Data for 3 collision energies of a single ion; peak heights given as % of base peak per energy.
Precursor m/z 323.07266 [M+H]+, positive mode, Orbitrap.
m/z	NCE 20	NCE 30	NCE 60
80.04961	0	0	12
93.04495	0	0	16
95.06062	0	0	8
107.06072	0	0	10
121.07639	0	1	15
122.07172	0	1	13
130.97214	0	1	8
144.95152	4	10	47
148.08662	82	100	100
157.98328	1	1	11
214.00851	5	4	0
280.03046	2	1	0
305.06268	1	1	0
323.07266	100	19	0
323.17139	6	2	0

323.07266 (C14H16ClN4OS+) is most intense at low collision energy but is overtaken by 148.08662 (C8H10N3+) at high collision energy.
Formula: C14H15ClN4OS
Smiles: Cc1ccc(N2CC(N(C)C(=O)c3ccc(Cl)s3)C2)nn1
